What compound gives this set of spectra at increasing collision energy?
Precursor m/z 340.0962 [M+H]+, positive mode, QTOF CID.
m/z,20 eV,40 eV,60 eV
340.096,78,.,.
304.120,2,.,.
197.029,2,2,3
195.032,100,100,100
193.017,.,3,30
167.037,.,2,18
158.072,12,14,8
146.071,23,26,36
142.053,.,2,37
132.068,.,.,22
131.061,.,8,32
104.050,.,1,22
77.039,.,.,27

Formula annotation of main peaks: 195.032 C9H8ClN2O+; 193.017 C9H6ClN2O+; 167.037 C8H8ClN2+; 158.072 C9H8N3+; 146.071 C8H8N3+; 142.053 C9H6N2+; 132.068 C8H8N2+; 131.061 C8H7N2+
Best-fit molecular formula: C17H14ClN5O
Give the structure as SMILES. O=C1NCc2c(Cl)ccc(NCc3ncnn3-c3ccccc3)c21
